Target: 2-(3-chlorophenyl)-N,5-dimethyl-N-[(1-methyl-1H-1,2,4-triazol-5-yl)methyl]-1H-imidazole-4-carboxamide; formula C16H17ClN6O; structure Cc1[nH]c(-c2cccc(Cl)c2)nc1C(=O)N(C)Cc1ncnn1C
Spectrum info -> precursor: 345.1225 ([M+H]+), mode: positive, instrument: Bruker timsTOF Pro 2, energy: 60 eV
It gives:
84.056 <59> 138.011 <36> 150.011 <42> 164.027 <100> 178.006 <81> 219.032 <61>
Collision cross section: 180.0
